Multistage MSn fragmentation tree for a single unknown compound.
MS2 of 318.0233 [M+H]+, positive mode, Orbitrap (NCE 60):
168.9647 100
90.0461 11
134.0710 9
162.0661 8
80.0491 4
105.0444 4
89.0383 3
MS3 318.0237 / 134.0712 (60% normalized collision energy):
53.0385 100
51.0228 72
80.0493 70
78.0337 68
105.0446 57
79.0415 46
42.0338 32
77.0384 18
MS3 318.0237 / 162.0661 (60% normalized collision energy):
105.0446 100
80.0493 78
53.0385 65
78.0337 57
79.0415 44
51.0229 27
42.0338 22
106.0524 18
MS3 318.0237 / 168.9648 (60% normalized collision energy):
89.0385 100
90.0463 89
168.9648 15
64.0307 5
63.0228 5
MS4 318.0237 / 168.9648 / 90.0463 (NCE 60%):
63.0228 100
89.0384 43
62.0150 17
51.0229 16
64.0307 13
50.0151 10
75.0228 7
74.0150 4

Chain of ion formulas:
C14H13BrN3O+, minus C7H5BrO gives C7H8N3+
C14H13BrN3O+, minus C6H5Br gives C8H8N3O+
C14H13BrN3O+, minus C7H7N3O gives C7H6Br+, minus Br gives C7H6+
Proposed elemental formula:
C14H12BrN3O
Output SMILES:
Brc1ccc(CNc2cc(-c3ccco3)[nH]n2)cc1
